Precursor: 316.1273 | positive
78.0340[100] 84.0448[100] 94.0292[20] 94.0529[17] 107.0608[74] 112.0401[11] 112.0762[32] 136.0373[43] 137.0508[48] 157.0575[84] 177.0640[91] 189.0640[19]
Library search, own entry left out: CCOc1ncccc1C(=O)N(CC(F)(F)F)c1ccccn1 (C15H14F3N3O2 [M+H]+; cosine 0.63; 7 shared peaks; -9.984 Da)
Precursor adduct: [M+H]+
Q: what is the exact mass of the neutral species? 315.1195
Candidate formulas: C14H16F3N3O2 (+1.8 ppm), C10H18N7O3P (-2.7 ppm), C19H19ClFN (+3.2 ppm); 43 CHNOPSFCl formulas within 10 ppm
Provide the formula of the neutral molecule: C14H16F3N3O2
Identify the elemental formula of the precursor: C14H17F3N3O2+
Anyone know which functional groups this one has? amide; lactam; pyridine; trifluoromethyl
Annotation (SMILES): C1C(=O)N(CC)CC1C(=O)N(CC(F)(F)F)c1ccccn1
Instrument: Bruker timsTOF Pro 2
CE: 60 eV
Collision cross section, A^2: 166.4
